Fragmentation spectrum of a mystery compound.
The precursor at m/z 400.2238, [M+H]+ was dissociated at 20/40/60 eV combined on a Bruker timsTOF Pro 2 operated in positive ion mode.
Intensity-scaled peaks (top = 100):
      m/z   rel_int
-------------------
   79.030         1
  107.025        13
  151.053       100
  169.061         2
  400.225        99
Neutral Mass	399.2158
Precursor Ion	C22H30N3O4+
Formula	C22H29N3O4
Rdbe	10
Smiles	COc1ccc(CCC2CCCCN2C(=O)c2cn3c(n2)COCC3)cc1OC
